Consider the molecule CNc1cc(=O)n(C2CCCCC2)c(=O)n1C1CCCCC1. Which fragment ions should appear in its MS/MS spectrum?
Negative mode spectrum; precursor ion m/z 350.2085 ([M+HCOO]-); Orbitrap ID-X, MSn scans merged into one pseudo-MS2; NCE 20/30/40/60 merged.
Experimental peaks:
data:
- [41.0031, 0.02]
- [41.9983, 0.03, "CNO-"]
- [54.0347, 0.21]
- [55.0300, 0.02]
- [97.0407, 0.08]
- [122.0974, 0.23]
- [179.1188, 0.28, "C10H15N2O-"]
- [222.1245, 0.39, "C11H16N3O2-"]
- [304.2026, 1.00, "C17H26N3O2-"]
